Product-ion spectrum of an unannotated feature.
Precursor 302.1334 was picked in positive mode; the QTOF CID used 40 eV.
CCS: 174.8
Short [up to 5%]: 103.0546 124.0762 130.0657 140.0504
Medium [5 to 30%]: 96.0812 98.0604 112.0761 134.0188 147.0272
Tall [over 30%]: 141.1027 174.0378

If [M+H]+ is correct, the neutral compound is 302.1334 - 1.0073 = 301.1261 Da.
My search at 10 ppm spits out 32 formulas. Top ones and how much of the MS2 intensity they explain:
C13H20FN3O2S +0.3 ppm, 68%
C10H18F3N3O4 +3.9 ppm, 92%
C16H19N3OS +4.1 ppm, 99%
The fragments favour C16H19N3OS (+4.1 ppm; RDBE 9).
Main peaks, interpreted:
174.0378 C10H8NS+, loss of C6H12N2O
141.1027 C7H13N2O+, loss of C9H7NS
112.0761 C6H10NO+, loss of C10H10N2S
98.0604 C5H8NO+, loss of C11H12N2S
96.0812 C6H10N+, loss of C10H10N2OS
Structural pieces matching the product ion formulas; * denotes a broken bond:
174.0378 *Cc1ncc(-c2ccccc2)s1
141.1027 *CN1CCC(C(N)=O)CC1
96.0812 *CN1CCC(*)CC1
Output: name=1-[(5-phenyl-1,3-thiazol-2-yl)methyl]piperidine-4-carboxamide; formula=C16H19N3OS; smiles=NC(=O)C1CCN(Cc2ncc(-c3ccccc3)s2)CC1
